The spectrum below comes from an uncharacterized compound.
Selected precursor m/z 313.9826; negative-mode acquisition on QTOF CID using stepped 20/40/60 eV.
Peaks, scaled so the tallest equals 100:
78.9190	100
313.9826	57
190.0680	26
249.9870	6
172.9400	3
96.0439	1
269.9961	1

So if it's [M-H]-, the molecule itself is 313.9826 + 1.0073 = 314.9899 Da.
Allowing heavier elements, C12H11BrFNO3 fits at -2.4 ppm (RDBE 7).
Sub-formulas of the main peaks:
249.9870 C11H9BrNO-, loss of CHFO2
190.0680 C11H9FNO-, loss of CHBrO2
78.9190 Br-, loss of C12H10FNO3; bromide
Conclusion: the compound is O=C(O)C1CCCN1C(=O)c1cc(F)cc(Br)c1, formula C12H11BrFNO3.
